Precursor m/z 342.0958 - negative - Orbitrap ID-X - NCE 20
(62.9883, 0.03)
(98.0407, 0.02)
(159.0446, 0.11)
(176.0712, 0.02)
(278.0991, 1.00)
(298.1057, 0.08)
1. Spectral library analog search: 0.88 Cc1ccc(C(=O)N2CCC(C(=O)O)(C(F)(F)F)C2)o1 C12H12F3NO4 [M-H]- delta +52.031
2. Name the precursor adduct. [M-H]-
3. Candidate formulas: C16H16F3NO4 (-0.2 ppm), C12H21ClF2N3O2P (+0.8 ppm), C10H17F3N5O3P (+2.8 ppm), C9H13F4N7O3 (+4.3 ppm), C12H18N5O5P (-4.3 ppm); 39 CHNOPSFCl formulas within 5 ppm
4. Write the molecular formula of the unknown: C16H16F3NO4
5. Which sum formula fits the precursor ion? C16H15F3NO4-
6. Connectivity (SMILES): O=C(C1COc2ccccc2C1)N1CCC(C(=O)O)(C(F)(F)F)C1
